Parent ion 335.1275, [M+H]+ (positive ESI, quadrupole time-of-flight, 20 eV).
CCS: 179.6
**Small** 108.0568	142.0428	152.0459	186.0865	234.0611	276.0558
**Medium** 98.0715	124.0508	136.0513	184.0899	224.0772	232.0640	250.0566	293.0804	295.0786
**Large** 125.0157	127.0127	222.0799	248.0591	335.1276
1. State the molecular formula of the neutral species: C16H19ClN4O2
2. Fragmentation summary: 293.0804 C13H14ClN4O2+, 125.0157 C7H6Cl+, 124.0508 C5H6N3O+
3. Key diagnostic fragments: 125.0157 = chlorobenzyl
4. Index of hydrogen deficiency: 9
5. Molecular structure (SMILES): CC(C)N(Cc1cccc(Cl)c1)C(=O)C(=O)Nc1ccn(C)n1
